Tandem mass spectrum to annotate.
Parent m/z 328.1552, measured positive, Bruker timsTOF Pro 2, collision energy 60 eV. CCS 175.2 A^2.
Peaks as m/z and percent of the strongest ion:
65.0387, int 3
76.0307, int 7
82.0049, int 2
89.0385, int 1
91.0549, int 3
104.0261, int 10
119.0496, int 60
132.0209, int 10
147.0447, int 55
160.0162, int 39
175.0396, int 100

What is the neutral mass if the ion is [M+H]+? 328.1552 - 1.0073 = 327.1479 Da.
10 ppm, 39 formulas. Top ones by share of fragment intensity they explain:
C19H21NO4 +2.6 ppm, 100%
C17H23F2NOS +3.3 ppm, 77%
C13H22N5O3P +5.8 ppm, 100%
C12H18FN7O3 +7.4 ppm, 100%
Coverage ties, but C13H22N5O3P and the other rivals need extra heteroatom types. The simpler C19H21NO4 is right (+2.6 ppm; RDBE 10).
With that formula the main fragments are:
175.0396 C10H7O3+, loss of C9H15NO
147.0447 C9H7O2+, loss of C10H15NO2
132.0209 C8H4O2+, loss of C11H18NO2
119.0496 C8H7O+, loss of C11H15NO3
104.0261 C7H4O+, loss of C12H18NO3
Pretty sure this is 2-methoxy-4-(5-methoxy-1-benzofuran-3-carbonyl)-4-azatricyclo[4.2.1.0,3,7]nonane, C19H21NO4, SMILES C12C3CC(CC3CN1C(=O)c1coc3ccc(OC)cc13)C2OC.
